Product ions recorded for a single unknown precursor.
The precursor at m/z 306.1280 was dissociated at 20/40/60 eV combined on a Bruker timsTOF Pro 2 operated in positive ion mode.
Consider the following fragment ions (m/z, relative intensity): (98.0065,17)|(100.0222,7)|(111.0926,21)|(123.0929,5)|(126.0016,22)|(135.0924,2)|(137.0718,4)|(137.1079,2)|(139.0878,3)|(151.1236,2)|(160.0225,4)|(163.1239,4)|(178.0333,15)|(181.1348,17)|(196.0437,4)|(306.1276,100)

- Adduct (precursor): [M+H]+
- Give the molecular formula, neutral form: C15H19N3O2S
- Best-matching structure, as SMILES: Cc1nn(C)c(C)c1C1OCCC1C(=O)Nc1ccsc1
- Identify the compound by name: (2S,3S)-N-(thiophen-3-yl)-2-(1,3,5-trimethyl-1H-pyrazol-4-yl)oxolane-3-carboxamide
